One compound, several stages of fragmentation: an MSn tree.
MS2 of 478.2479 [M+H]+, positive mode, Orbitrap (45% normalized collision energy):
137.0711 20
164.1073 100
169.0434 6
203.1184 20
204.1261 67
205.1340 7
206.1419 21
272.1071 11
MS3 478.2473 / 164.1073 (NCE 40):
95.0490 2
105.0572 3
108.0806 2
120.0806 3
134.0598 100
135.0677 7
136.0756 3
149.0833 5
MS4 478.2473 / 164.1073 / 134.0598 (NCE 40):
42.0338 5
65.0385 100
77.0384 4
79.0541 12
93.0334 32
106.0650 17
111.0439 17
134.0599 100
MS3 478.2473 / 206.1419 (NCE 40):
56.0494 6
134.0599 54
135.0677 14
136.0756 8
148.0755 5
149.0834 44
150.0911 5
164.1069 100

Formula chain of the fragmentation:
C23H36N5O4S+, minus C13H22N4O3S gives C10H14NO+, minus C2H6 gives C8H8NO+
C23H36N5O4S+, minus C11H18N3O3S gives C12H18N2O+
Write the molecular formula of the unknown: C23H35N5O4S. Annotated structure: CCCCNC(=O)c1cn(CCC)nc1S(=O)(=O)N1CCN(c2ccccc2OCC)CC1. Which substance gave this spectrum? N-butyl-3-{[4-(2-ethoxyphenyl)piperazin-1-yl]sulfonyl}-1-propyl-1H-pyrazole-4-carboxamide.
